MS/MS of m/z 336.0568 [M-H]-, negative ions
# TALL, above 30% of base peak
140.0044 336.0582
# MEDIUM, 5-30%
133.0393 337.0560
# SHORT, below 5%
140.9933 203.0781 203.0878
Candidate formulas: C17H17Cl2NO2 (+1.3 ppm), C12H16FNO7S (+2.7 ppm), C10H13F2N5O4S (-4.6 ppm), C13H17F2NO3S2 (+6.8 ppm); 97 CHNOPSFCl formulas within 10 ppm
Based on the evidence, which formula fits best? C17H17Cl2NO2
What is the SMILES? Oc1cccc(CN2CCOC(c3ccc(Cl)cc3)C2)c1Cl
Which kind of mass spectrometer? Bruker timsTOF Pro 2
Energy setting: 40 eV
CCS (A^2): 182.4
